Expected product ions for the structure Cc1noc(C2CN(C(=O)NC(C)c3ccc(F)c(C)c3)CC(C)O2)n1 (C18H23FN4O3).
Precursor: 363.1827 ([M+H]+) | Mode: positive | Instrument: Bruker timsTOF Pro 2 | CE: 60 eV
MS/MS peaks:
high (over 30%): 91.0551 115.0544 [C9H7+] 117.0704 [C9H9+] 137.0772 [C9H10F+]
mid (5 to 30%): 83.0246 109.0432 [C7H6F+] 110.0353 [C4H4N3O+] 117.0755
Collision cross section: 189.3
